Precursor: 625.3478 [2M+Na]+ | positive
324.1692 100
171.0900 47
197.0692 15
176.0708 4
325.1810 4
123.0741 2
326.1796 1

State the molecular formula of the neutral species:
C17H23N3O2
Annotated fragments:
324.1692 C17H23N3NaO2+; 197.0692 C10H10N2NaO+; 171.0900 C9H12N2Na+
Translate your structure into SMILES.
O=C(NC1CCCc2cccnc21)NC1CC12CCOCC2
Which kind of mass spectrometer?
Bruker timsTOF Pro 2
Which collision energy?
60 eV
CCS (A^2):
249.8
